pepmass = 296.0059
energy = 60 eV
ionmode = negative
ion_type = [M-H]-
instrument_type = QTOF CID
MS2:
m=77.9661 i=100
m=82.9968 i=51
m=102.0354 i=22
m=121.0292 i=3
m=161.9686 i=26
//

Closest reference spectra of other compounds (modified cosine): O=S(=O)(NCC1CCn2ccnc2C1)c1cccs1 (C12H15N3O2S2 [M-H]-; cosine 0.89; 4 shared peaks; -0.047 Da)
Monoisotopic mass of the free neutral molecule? 297.0129
Which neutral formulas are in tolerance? C12H11NO4S2 (+0.8 ppm), C11H9FN3O2PS (-1.8 ppm), C14H10Cl2FNO (+2.8 ppm), C7H4ClF4N7 (-7.1 ppm); 55 CHNOPSFCl formulas within 10 ppm
Write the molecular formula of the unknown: C12H11NO4S2
Give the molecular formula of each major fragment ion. 161.9686 C4H4NO2S2-; 121.0292 C7H5O2-; 102.0354 C7H4N-; 82.9968 C4H3S-; 77.9661 NO2S-
SMILES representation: O=C(O)c1ccc(CNS(=O)(=O)c2cccs2)cc1
